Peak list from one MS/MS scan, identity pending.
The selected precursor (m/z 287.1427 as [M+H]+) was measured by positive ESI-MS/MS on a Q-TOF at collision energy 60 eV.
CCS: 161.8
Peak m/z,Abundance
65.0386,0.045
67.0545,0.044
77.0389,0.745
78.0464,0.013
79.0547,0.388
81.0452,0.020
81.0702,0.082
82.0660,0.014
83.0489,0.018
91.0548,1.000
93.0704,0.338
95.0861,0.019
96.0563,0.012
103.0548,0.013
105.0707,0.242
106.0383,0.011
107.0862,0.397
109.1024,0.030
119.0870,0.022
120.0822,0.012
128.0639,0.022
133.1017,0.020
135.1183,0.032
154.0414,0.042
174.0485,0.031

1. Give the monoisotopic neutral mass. 286.1351
2. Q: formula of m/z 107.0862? C8H11+
3. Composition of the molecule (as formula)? C13H22N2O3S
4. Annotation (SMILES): CNC(=O)CN1C2CC3CCC2(CS1(=O)=O)C3(C)C
